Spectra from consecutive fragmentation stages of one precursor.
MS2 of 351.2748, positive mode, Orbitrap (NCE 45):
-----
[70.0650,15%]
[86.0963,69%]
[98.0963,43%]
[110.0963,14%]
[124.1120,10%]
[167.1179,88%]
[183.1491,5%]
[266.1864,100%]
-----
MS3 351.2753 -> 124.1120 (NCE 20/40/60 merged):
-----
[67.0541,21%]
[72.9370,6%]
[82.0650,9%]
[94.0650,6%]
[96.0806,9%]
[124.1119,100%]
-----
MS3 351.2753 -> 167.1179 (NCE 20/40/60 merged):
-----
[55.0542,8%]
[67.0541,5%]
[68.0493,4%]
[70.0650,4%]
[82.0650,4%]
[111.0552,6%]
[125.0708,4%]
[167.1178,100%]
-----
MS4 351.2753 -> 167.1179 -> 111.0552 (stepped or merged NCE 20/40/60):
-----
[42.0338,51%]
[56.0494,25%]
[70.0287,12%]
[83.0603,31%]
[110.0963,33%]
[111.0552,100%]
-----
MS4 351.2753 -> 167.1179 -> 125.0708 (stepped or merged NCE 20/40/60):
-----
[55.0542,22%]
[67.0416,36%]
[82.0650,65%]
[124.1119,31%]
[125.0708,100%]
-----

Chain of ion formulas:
C19H35N4O2+ -(C11H21N3O2)-> C8H14N+
C19H35N4O2+ -(C10H20N2O)-> C9H15N2O+ -(C4H8)-> C5H7N2O+
C19H35N4O2+ -(C10H20N2O)-> C9H15N2O+ -(C3H6)-> C6H9N2O+
Adduct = [M+H]+
Formula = C19H34N4O2
Smiles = CN1C2CCC1CN(C(=O)C(=O)NCC(C)(C)N1CCCCC1)CC2
